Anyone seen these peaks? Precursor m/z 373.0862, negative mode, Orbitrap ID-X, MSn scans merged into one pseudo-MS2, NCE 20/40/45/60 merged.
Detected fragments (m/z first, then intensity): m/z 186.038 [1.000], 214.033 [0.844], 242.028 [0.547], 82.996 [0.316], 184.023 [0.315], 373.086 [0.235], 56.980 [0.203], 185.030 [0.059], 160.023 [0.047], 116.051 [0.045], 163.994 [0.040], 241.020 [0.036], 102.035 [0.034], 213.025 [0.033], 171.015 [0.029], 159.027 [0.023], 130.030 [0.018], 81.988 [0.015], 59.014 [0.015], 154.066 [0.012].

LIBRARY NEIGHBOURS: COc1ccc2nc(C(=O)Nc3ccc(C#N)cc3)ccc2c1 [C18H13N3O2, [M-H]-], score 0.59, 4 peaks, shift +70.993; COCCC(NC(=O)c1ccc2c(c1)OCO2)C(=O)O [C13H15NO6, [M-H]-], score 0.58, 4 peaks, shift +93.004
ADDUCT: [M-H]-
FORMULA: C18H18N2O5S
FRAGMENTS: 242.028 C13H8NO2S-; 214.033 C12H8NOS-; 82.996 C4H3S-
GROUPS: lactam; ketone; alcohol; pyridine; thiophene
SMILES: O=C(C1=C(O)C(=O)N(CCOCCO)C1c1ccccn1)c1cccs1
